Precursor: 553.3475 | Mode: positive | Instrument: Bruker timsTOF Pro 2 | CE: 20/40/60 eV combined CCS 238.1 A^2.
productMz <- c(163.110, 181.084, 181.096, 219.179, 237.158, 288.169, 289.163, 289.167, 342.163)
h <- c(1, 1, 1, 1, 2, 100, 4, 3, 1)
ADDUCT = [2M+Na]+
FORMULA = C14H23N3O2
FRAGMENTS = 288.169 C14H23N3NaO2+
SMILES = Cc1ncc(C(=O)N(C)C(CO)C(C)(C)C)c(C)n1
NAME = N-(1-hydroxy-3,3-dimethylbutan-2-yl)-N,2,4-trimethylpyrimidine-5-carboxamide
